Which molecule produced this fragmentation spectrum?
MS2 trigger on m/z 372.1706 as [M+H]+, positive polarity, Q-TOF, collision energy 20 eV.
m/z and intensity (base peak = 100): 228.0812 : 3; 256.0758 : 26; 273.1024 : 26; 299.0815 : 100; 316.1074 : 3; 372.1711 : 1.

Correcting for [M+H]+, the parent compound comes out at 372.1706 - 1.0073 = 371.1633 Da.
Of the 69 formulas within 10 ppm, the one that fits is C15H25N5O4S (+1.6 ppm, RDBE 6).
Candidate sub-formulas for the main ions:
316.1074 C11H18N5O4S+, loss of butene (C4H8)
299.0815 C11H15N4O4S+, loss of C4H11N
273.1024 C10H17N4O3S+, loss of C5H9NO
256.0758 C10H14N3O3S+, loss of C5H12N2O
Result: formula C15H25N5O4S, SMILES CC(Sc1n[nH]c(=O)n1CC1CCCO1)C(=O)NC(=O)NC(C)(C)C
A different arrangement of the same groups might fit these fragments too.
